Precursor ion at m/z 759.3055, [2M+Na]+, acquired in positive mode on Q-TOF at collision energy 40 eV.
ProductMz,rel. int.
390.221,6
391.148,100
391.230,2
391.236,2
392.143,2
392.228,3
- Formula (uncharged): C16H19F3N6O
